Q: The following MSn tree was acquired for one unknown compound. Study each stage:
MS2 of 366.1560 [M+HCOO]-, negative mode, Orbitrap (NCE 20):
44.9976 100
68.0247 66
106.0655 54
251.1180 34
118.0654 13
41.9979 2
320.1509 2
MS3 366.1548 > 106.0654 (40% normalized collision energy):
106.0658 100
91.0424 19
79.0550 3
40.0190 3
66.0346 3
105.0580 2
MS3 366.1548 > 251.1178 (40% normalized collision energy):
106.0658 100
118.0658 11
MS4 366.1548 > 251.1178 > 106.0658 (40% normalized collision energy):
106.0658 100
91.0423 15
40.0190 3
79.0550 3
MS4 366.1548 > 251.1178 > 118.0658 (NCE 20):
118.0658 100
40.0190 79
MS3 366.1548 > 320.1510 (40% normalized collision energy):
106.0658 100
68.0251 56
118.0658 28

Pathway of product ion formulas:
C19H20N5O3- -(C12H12N4O3)-> C7H8N-
C19H20N5O3- -(C3H5N3O2)-> C16H15N2O- -(C9H7NO)-> C7H8N-
C19H20N5O3- -(C3H5N3O2)-> C16H15N2O- -(C8H7NO)-> C8H8N-
C19H20N5O3- -(CH2O2)-> C18H18N5O-
1. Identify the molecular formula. C18H19N5O
2. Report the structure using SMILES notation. c1(C(Cn2nccn2)NC(=O)Nc2cccc(C)c2)ccccc1
